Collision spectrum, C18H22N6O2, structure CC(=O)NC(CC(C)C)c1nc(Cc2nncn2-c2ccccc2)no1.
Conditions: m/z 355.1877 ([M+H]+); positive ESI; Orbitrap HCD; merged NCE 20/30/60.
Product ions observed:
44.0493 9 C2H6N+
86.0961 55 C5H12N+
104.0490 9
112.1119 9 C7H14N+
131.0598 9 C8H7N2+
146.0707 32 C8H8N3+
156.0551 21 C9H6N3+
158.0707 14 C9H8N3+
173.0819 39
183.0661 13
185.0819 48
198.0546 19
200.0929 41 C10H10N5+
228.0879 100 C11H10N5O+
313.1771 46 C16H21N6O+
355.1871 51 C18H23N6O2+
